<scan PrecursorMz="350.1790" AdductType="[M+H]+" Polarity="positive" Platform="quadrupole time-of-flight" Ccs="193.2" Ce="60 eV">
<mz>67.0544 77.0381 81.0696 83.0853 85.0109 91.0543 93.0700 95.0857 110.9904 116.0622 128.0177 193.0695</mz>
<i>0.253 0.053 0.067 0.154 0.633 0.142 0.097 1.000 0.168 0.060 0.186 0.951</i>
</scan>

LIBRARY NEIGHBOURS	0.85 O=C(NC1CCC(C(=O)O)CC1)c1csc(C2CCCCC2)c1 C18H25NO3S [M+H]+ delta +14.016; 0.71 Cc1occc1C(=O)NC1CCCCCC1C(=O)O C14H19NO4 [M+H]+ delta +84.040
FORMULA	C19H27NO3S
SMILES	O=C(NC1CCCC(C(=O)O)CC1)c1csc(C2CCCCC2)c1
